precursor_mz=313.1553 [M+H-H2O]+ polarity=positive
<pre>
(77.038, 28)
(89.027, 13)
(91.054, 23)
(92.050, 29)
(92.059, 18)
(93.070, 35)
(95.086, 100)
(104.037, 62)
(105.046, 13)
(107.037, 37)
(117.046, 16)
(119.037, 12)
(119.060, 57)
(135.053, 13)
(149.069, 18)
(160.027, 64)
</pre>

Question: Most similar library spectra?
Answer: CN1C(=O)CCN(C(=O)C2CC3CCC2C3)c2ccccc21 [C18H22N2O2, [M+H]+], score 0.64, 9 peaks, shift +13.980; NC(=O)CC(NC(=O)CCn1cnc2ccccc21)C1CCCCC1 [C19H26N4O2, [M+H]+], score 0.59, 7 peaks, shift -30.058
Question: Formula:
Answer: C18H22N2O4
Question: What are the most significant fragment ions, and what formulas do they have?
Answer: 160.027 C8H4N2O2+; 104.037 C6H4N2+; 95.086 C7H11+
Question: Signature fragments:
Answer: 77.038 = phenyl
Question: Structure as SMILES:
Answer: C1(CC(=O)Nc2cc(C#N)ccc2OC)(C(=O)O)CCCCCC1
Question: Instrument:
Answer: Bruker timsTOF Pro 2
Question: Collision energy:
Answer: 60 eV
Question: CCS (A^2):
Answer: 184.6
